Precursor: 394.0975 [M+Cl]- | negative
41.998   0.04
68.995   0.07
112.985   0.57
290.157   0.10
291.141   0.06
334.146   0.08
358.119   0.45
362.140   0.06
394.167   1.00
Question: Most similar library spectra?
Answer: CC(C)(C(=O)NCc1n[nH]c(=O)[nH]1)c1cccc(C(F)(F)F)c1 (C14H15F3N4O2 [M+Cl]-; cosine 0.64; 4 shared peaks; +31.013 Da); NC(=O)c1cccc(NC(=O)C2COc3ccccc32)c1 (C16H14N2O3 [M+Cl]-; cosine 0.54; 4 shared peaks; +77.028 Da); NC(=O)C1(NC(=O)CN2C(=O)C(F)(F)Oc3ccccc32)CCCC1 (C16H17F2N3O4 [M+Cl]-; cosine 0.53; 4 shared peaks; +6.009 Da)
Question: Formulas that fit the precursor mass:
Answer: C16H20F3N3OS (+0.5 ppm), C15H31Cl2NS2 (+1.7 ppm), C13H27ClNO6P (+4.6 ppm); 45 CHNOPSFCl formulas within 5 ppm
Question: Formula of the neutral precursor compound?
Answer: C16H20F3N3OS
Question: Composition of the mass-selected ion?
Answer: C16H20ClF3N3OS-
Question: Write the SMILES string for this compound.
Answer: CC(C)CC(C)c1sccc1NC(=O)c1cn(C)nc1C(F)(F)F
Question: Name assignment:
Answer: Penthiopyrad
Question: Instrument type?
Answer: Orbitrap ID-X
Question: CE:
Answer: NCE 20%
